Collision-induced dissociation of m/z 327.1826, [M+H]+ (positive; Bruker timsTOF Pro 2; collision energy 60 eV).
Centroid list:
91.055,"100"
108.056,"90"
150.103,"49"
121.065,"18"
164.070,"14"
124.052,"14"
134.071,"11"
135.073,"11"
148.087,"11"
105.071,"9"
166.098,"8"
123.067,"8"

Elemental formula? C18H22N4O2
Annotated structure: COc1ccccc1CCc1nc(-c2cn(C)nc2C(C)C)no1
